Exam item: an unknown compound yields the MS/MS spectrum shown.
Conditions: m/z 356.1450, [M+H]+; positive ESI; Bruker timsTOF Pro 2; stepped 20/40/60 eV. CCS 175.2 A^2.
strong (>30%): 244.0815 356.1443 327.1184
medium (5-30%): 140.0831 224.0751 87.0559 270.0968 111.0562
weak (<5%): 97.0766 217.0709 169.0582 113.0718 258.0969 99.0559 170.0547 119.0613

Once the [M+H]+ adduct is accounted for, M = 356.1450 - 1.0073 = 355.1377 Da.
Formula: C14H16F3N7O, +2.5 ppm, RDBE 9 (one of 68 candidates at 10 ppm).
Fragment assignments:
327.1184 C13H14F3N6O+, loss of CH3N
270.0968 C11H11F3N5+, loss of C3H6N2O
244.0815 C9H9F3N5+, loss of C5H8N2O
140.0831 C6H10N3O+, loss of C8H7F3N4
111.0562 C5H7N2O+, loss of C9H10F3N5
97.0766 C5H9N2+, loss of C9H8F3N5O
87.0559 C3H7N2O+, loss of C11H10F3N5
The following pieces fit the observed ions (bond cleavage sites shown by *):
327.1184 *CN(C(*)=O)C1CN(c2nn3c(C(F)(F)F)nnc3c(C)c2C)C1
270.0968 *C1CN(c2nn3c(C(F)(F)F)nnc3c(C)c2C)C1
140.0831 *N1CC(N2CCNC2=O)C1
87.0559 *N1CCNC1=O
Hence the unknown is Cc1c(N2CC(N3CCNC3=O)C2)nn2c(C(F)(F)F)nnc2c1C, corresponding to C14H16F3N7O.
